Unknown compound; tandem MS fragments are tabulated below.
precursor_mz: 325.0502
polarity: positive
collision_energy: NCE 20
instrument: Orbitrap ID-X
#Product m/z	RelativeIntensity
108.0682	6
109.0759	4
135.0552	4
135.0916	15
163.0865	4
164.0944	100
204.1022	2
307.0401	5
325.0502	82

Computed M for [M+H]+: 325.0502 - 1.0073 = 324.0429
Neutral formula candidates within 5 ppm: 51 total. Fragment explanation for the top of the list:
C14H14ClN2O3P -0.4 ppm, 100%
C10H13FN2O7S +0.5 ppm, 99%
C15H14Cl2N2O2 -1.0 ppm, 100%
C9H11F2N4O5P -1.8 ppm, 99%
C10H11ClF2N4O4 -2.4 ppm, 99%
Tied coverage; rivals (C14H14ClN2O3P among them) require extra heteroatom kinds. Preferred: C15H14Cl2N2O2, -1.0 ppm, RDBE 9.
Main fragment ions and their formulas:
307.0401 C15H13Cl2N2O+, loss of water (H2O)
164.0944 C9H12N2O+, loss of C6H3Cl2O
135.0916 C8H11N2+, loss of C7H4Cl2O2
109.0759 C6H9N2+, loss of C9H6Cl2O2
108.0682 C6H8N2+, loss of C9H7Cl2O2
Product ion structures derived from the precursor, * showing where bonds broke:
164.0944 *C(C)C(=O)Nc1cc(C)ccn1
109.0759 *Nc1cc(C)ccn1
108.0682 *Nc1cc(C)ccn1
Output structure Cc1ccnc(NC(=O)C(C)Oc2ccc(Cl)cc2Cl)c1, formula C15H14Cl2N2O2.
